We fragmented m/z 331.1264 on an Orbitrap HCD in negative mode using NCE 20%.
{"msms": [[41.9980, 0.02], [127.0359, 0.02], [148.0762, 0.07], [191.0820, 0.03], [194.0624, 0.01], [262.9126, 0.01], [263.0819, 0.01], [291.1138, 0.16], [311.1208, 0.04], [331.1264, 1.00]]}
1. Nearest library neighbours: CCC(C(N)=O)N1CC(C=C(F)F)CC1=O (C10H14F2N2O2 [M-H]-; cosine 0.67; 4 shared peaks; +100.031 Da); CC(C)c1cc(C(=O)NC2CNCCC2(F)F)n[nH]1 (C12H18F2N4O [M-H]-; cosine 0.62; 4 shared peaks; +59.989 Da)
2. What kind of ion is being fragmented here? [M-H]-
3. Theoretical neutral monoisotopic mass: 332.1336
4. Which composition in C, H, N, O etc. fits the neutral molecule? C18H18F2N2O2
5. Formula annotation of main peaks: 311.1208 C18H16FN2O2-, 291.1138 C18H15N2O2-, 148.0762 C9H10NO-
6. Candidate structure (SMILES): O=C(NCCc1cccc(F)c1F)c1cc(=O)[nH]c2c1CCCC2
